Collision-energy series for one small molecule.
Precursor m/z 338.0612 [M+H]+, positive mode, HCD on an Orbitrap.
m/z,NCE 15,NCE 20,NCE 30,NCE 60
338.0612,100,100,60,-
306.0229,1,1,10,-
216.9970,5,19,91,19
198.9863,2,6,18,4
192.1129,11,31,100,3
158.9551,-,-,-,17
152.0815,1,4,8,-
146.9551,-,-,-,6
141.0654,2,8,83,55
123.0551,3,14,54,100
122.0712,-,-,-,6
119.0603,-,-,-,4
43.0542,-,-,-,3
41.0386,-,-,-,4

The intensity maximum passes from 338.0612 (C13H17BrN5O+) at low energy to 123.0551 (C6H7N2O+) at high energy.
fragments: 198.9863 C7H8BrN2+, 192.1129 C10H14N3O+, 158.9551 C4H4BrN2+, 123.0551 C6H7N2O+
formula: C13H16BrN5O
smiles: C(C1CN(C(=O)c2cc(C)n(C)n2)C1)n1cc(Br)cn1
